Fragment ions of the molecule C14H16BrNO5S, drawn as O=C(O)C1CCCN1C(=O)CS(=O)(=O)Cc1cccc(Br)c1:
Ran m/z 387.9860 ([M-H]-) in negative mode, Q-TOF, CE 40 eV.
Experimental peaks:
78.9199 | 218 <Br->; 103.9581 | 1000 <C2O3S->; 114.0555 | 269 <C5H8NO2->; 272.9236 | 886 <C9H6BrO3S->; 273.9314 | 59
